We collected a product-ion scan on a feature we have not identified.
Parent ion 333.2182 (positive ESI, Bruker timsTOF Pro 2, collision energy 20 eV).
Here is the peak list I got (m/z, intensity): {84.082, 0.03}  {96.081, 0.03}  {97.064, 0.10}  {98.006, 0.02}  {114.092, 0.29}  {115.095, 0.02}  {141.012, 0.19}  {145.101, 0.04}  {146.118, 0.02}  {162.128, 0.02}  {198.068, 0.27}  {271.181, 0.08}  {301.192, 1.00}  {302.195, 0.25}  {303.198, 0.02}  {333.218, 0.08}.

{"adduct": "[M+H]+", "formula": "C19H28N2O3", "smiles": "COC1(CNC(=O)NCC2CCCc3ccccc32)CCOCC1"}
